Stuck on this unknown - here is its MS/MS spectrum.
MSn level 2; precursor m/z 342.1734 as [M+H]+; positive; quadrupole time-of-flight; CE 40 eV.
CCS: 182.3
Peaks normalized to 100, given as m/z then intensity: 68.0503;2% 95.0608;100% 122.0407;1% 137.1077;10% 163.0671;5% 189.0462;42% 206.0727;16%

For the [M+H]+ case the neutral comes to 342.1734 - 1.0073 = 341.1661 Da.
For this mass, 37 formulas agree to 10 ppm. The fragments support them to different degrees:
C16H25FN3O2P -2.1 ppm, 100%
C18H20FN5O +2.7 ppm, 100%
C21H19N5 +6.1 ppm, 97%
Candidate C18H20FN5O preferred (+2.7 ppm, RDBE 11); candidates such as C16H25FN3O2P achieve the same coverage only with more heteroatom kinds.
Interpreting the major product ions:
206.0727 C10H9FN3O+, loss of C8H12N2
189.0462 C10H6FN2O+, loss of C8H15N3
163.0671 C9H8FN2+, loss of C9H13N3O
137.1077 C8H13N2+, loss of C10H8FN3O
95.0608 C5H7N2+, loss of C13H14FN3O
These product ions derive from n1cc(C(C)NC(=O)c2c[nH]nc2-c2ccccc2F)cn1C(C)C, molecular formula C18H20FN5O.
